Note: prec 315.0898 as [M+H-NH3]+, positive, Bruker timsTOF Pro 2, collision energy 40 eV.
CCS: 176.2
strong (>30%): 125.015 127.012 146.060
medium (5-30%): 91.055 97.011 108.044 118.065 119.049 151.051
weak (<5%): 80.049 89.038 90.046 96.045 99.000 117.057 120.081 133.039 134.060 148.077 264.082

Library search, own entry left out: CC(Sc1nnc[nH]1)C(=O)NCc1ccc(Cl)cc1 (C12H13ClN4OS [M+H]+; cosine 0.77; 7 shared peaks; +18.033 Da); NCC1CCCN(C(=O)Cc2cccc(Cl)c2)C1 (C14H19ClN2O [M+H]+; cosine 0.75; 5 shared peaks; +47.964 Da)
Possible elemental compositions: C17H18ClN3O2 (+1.0 ppm), C13H16F3N5S (+3.7 ppm), C23H13N3 (-5.7 ppm), C11H20ClF2N3O4 (-5.9 ppm), C10H23ClN3O5P (+8.1 ppm); 59 CHNOPSFCl formulas within 10 ppm
Chemical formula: C17H18ClN3O2
Annotation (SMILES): Cc1cccc(NCC(=O)NCc2cccc(Cl)c2)c1C(N)=O
Give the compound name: 2-[({[(3-chlorophenyl)methyl]carbamoyl}methyl)amino]-6-methylbenzamide
